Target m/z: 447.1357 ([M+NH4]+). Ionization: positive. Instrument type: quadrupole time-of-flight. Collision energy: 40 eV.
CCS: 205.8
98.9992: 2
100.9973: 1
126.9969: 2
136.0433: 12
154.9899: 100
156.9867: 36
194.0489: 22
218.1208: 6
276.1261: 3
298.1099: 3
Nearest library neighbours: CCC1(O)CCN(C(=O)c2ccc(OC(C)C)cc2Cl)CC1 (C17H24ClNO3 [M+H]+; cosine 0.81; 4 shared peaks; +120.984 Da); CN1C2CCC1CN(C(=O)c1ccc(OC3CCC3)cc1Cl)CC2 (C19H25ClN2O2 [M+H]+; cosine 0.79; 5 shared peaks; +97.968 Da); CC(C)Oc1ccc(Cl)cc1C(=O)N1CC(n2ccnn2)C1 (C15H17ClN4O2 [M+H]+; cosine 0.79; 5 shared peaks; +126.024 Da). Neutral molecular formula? C19H24ClNO6S. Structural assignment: O=C(OCC(=O)N(C1CCCCC1)C1CCS(=O)(=O)C1)c1cc(Cl)ccc1O.
